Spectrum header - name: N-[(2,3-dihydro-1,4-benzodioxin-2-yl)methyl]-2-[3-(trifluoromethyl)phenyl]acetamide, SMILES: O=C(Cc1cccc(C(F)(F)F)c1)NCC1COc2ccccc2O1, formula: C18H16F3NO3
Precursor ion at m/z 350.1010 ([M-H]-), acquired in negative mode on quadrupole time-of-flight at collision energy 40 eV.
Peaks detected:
> 30 %: 159.043 | 5–30 %: 109.030 | ≤ 5 %: 108.021
